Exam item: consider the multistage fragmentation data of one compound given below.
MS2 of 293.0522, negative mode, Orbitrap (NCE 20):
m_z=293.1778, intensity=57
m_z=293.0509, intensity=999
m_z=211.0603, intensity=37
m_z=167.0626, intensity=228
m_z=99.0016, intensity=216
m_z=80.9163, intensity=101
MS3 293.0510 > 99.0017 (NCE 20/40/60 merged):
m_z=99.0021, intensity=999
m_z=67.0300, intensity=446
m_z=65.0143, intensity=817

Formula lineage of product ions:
C14H14ClN2OS- -(C11H11ClO)-> C3H3N2S-
{"adduct": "[M-H]-", "formula": "C14H15ClN2OS", "smiles": "CC(C)C(C(=O)Nc1nccs1)c1ccc(Cl)cc1", "name": "4-CMTB"}
